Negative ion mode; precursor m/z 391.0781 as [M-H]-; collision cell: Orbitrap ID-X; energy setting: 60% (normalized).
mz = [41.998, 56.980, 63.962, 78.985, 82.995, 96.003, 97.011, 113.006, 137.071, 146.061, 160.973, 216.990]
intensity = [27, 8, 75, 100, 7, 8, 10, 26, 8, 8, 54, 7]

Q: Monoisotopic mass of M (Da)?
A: 392.0864
Q: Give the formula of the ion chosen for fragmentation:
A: C18H19N2O4S2-
Q: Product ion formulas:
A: 160.973 C5H5O2S2-, 113.006 C5H5OS-, 78.985 CH3O2S-, 63.962 O2S-, 41.998 CNO-
Q: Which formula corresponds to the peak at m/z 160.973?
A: C5H5O2S2-
Q: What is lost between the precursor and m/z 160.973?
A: C13H14N2O2
Q: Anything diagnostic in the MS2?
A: 41.998 = cyanate
Q: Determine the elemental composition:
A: C18H20N2O4S2
Q: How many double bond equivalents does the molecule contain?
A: 10
Q: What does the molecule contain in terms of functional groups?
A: amide; sulfone; benzene ring; piperidine; thiophene
Q: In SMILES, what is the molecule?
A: N(C(=O)c1ccccc1)C1CCN(C(=O)c2cc(S(C)(=O)=O)cs2)CC1
